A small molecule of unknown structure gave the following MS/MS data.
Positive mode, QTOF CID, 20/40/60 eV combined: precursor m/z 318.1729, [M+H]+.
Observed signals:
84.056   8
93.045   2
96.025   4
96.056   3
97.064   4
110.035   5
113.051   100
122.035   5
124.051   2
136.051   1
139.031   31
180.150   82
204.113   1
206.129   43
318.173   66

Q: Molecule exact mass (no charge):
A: 317.1652
Q: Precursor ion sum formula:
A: C16H21FN5O+
Q: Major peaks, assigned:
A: 206.129 C11H16N3O+, 180.150 C10H18N3+, 139.031 C6H4FN2O+, 122.035 C5H4N3O+, 113.051 C5H6FN2+, 110.035 C4H4N3O+, 96.025 C5H3FN+, 84.056 C3H6N3+
Q: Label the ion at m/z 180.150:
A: C10H18N3+
Q: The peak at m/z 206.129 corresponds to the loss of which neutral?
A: C5H5FN2
Q: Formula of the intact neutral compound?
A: C16H20FN5O
Q: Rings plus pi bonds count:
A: 9
Q: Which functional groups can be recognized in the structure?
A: urea, pyridine, pyrazole, aryl fluoride
Q: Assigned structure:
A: O=C(Nc1cc(CC2CCCCC2)n[nH]1)Nc1ccncc1F
